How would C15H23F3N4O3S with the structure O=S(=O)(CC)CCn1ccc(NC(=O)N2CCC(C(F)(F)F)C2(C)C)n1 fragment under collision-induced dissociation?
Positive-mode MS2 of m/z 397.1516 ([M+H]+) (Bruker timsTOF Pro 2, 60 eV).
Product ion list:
+++ (above 30% of base peak): 128.0875 [C7H11FN+]. ++ (5-30%): 111.0609 [C7H8F+]	152.0688 [C6H9F3N+]	93.0010 [C2H5O2S+]	109.0280	121.0324	110.0353 [C4H4N3O+]	109.0453	136.0513	168.1000 [C7H13F3N+]	83.0485 [C5H7O+]	131.0672 [C7H9F2+].
Collision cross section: 188.0
